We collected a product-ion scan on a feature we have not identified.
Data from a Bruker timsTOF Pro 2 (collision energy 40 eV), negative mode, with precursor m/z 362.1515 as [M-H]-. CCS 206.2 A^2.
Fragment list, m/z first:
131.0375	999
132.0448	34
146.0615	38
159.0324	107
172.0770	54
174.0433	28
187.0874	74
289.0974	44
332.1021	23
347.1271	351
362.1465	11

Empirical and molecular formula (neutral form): C21H21N3O3
Which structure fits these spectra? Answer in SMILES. COc1ccc2cc(C(=O)NC(C)c3ccc4c(c3)CCC(=O)N4)[nH]c2c1
